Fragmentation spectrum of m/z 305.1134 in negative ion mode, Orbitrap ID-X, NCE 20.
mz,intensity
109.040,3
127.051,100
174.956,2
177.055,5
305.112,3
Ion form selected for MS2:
[M-H]-
Composition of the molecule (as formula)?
C15H18N2O5
What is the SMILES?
COc1ccc(CC(=O)NC2CCC(=O)NC2=O)cc1OC
